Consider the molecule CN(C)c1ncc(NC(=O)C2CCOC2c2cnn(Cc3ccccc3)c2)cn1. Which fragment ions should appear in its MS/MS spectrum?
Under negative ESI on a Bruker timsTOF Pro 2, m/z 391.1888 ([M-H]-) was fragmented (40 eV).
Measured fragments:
s (above 30% of base peak) | 122.0599	137.0834	391.1905
m (5-30%) | 67.0194	106.0541	149.0466	167.0608	197.1077
CCS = 201.0
